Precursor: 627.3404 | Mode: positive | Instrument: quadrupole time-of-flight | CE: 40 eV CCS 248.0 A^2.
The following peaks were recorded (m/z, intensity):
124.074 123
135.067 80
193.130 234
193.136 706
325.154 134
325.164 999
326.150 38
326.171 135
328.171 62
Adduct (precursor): [2M+Na]+
MolecularFormula: C16H22N4O2
Annotated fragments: 325.164 C16H22N4NaO2+
Index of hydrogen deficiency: 8
Structural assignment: CC(C)c1cnc(CN2CCCC2c2noc(C3CC3)n2)o1
